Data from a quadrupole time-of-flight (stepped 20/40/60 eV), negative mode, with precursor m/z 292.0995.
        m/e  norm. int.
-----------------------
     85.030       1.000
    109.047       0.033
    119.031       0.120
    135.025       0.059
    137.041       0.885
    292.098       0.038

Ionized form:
[M-H]-
What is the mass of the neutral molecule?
293.1063
Which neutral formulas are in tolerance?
C15H16FNO4 (+1.5 ppm), C12H17F2NO5 (-2.4 ppm), C13H16ClN5O (+8.3 ppm), C12H16N5O2P (+8.9 ppm); 31 CHNOPSFCl formulas within 10 ppm
So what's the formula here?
C15H16FNO4
Identify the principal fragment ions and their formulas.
137.041 C8H6FO-; 135.025 C8H4FO-; 119.031 C8H4F-; 109.047 C7H6F-; 85.030 C4H5O2-
Top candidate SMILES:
O=C(O)C1(C(=O)N2CCOC(c3ccc(F)cc3)C2)CC1
What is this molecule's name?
1-[2-(4-fluorophenyl)morpholine-4-carbonyl]cyclopropane-1-carboxylic acid
